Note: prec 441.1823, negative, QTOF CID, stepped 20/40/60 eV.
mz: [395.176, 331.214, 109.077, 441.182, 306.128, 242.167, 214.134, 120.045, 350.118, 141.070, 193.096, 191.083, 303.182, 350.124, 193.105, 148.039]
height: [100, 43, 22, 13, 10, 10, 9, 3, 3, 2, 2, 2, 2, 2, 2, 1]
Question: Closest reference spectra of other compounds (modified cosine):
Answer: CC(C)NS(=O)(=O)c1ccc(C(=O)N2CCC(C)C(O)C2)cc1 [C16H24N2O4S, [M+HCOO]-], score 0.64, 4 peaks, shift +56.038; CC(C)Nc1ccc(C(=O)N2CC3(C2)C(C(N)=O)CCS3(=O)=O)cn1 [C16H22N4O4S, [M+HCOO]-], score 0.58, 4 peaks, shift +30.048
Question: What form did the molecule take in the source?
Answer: [M+HCOO]-
Question: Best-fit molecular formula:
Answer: C18H28N4O4S
Question: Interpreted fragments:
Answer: 395.176 C18H27N4O4S-, 331.214 C18H27N4O2-, 306.128 C15H20N3O2S-, 242.167 C15H20N3-, 214.134 C13H16N3-, 120.045 C7H6NO-, 109.077 C6H9N2-
Question: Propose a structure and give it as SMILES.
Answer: CCn1nc(C(C)C)cc1C(=O)N1CC2(C1)C(C(=O)N(C)C)CCS2(=O)=O
